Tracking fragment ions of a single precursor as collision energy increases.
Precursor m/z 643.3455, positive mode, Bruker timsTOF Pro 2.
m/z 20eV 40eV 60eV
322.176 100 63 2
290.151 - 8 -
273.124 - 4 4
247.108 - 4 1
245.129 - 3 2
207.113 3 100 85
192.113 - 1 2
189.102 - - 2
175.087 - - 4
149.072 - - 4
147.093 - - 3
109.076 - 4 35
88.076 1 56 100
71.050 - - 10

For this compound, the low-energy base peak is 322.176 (C16H24N3O4+) and the high-energy base peak is 88.076 (C4H10NO+).
Question: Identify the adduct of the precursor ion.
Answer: [2M+H]+
Question: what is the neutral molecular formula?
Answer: C16H23N3O4
Question: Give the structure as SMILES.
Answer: COC(C)C(N)C(=O)Nc1ccc(NC(=O)C2CCCO2)cc1
Question: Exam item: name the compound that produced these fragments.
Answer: N-{4-[(2S,3R)-2-amino-3-methoxybutanamido]phenyl}oxolane-2-carboxamide
